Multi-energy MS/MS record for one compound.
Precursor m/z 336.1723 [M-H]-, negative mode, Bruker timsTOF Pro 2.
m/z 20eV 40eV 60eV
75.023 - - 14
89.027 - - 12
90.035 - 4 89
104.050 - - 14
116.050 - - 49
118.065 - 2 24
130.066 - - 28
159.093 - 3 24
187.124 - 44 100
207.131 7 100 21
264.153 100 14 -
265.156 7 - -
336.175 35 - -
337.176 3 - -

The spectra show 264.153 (C14H19FN3O-) as the strongest signal at low energy, with 187.124 (C12H15N2-) taking its place at high energy.
Q: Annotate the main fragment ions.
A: 264.153 C14H19FN3O-; 207.131 C12H16FN2-; 187.124 C12H15N2-; 130.066 C9H8N-; 118.065 C8H8N-; 116.050 C8H6N-; 104.050 C7H6N-; 90.035 C6H4N-
Q: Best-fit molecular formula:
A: C17H24FN3O3
Q: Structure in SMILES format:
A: CCN1CCN(c2ccc(C(=O)N(C)CCC(=O)O)cc2F)CC1
